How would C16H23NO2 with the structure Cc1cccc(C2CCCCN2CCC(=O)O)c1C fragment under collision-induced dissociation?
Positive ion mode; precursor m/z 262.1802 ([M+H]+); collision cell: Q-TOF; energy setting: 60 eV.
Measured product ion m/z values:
+++ (>30%): [91.055 [C7H7+] / 105.071 [C8H9+] / 115.055 [C9H7+] / 119.086 [C9H11+] / 128.063 [C10H8+] / 129.071 [C10H9+] / 130.078 [C10H10+] / 143.086 [C11H11+]]
++ (5-30%): [77.040 [C6H5+] / 79.055 [C6H7+] / 103.055 [C8H7+] / 104.063 [C8H8+] / 117.071 [C9H9+] / 127.055 [C10H7+] / 141.071 [C11H9+] / 142.078 [C11H10+]]
CCS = 160.4
